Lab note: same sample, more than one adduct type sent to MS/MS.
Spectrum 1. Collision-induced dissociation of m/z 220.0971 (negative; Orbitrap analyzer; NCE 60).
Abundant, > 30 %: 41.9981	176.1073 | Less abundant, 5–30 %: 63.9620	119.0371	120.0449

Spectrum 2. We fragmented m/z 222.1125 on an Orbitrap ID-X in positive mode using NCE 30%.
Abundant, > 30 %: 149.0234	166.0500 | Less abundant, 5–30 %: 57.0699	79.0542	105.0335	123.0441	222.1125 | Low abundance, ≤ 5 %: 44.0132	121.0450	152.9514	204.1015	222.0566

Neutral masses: 221.1044 from 220.0971 as [M-H]-, 221.1052 from 222.1125 as [M+H]+.
Formula: C12H15NO3
Fragments: from the [M-H]- precursor, 176.1073 C11H14NO-; 120.0449 C7H6NO-; 119.0371 C7H5NO-; 41.9981 CNO-
Name: 4-(tert-butylcarbamoyl)benzoic acid
Smiles: CC(C)(C)NC(=O)c1ccc(C(=O)O)cc1
